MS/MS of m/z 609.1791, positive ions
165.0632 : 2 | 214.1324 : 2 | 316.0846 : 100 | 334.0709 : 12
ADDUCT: [2M+Na]+
NEUTRAL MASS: 293.0946
FORMULA: C12H15N5O2S
SMILES: c1(Cn2cc(C(=O)NC(C)C(=O)NC)nn2)cccs1
INSTRUMENT: Bruker timsTOF Pro 2
COLLISION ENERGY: 40 eV
CCS: 230.9
